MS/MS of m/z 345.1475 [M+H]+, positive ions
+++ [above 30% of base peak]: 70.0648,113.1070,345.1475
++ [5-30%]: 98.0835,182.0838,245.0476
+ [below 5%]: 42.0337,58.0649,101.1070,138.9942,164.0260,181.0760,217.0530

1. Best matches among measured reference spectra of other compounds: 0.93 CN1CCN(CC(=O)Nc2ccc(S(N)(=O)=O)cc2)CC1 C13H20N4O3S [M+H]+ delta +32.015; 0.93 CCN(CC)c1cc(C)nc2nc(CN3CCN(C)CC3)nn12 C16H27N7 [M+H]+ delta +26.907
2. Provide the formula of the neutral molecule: C18H21ClN4O
3. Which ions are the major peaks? 245.0476 C13H10ClN2O+, 182.0838 C12H10N2+, 164.0260 C9H7ClN+, 113.1070 C6H13N2+, 98.0835 C5H10N2+, 70.0648 C4H8N+, 58.0649 C3H8N+, 42.0337 C2H4N+
4. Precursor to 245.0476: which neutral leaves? C5H12N2
5. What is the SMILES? c1(CC(C#N)CN2CCN(C)CC2)cc(-c2ccccc2Cl)on1
6. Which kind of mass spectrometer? Orbitrap ID-X
7. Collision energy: NCE 20/45/60 merged
